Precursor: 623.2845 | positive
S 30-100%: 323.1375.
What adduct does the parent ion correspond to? [2M+Na]+
Formula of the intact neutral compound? C17H20N2O3
Instrument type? Bruker timsTOF Pro 2
Collision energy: 40 eV
Collision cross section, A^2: 228.9
